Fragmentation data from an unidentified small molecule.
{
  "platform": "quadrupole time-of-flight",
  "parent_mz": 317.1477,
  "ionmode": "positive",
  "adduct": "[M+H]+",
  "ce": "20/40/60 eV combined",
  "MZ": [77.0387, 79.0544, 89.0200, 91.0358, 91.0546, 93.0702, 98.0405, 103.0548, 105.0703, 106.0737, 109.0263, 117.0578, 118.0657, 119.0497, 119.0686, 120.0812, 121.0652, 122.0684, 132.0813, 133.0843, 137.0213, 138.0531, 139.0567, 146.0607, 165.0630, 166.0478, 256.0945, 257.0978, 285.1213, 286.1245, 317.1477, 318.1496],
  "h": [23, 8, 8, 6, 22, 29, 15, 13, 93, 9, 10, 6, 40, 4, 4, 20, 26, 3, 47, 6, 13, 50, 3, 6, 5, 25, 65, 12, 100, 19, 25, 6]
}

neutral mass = 316.1399
precursor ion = C15H20F3N2O2+
fragments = 285.1213 C14H16F3N2O+, 256.0945 C13H13F3NO+, 138.0531 C5H7F3N+, 132.0813 C9H10N+, 121.0652 C8H9O+, 118.0657 C8H8N+, 105.0703 C8H9+, 93.0702 C7H9+
neutral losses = CH4O (methanol) to 285.1213
diagnostic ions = 91.0546 = benzyl/tropylium; 77.0387 = phenyl
formula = C15H19F3N2O2
rdbe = 6
groups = amide, methoxy, secondary amine, benzene ring, pyrrolidine, trifluoromethyl
name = (3S,4S)-N-{[2-(methoxymethyl)phenyl]methyl}-4-(trifluoromethyl)pyrrolidine-3-carboxamide
smiles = COCc1ccccc1CNC(=O)C1CNCC1C(F)(F)F
